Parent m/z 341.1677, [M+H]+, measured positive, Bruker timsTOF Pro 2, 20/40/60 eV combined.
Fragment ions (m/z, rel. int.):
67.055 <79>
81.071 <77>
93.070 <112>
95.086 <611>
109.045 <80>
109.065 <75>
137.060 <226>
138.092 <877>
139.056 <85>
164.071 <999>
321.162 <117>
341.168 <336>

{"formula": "C17H22F2N2O3", "smiles": "COc1ccc(OC(F)F)c(CNC(=O)N2CCC3CCCC32)c1"}
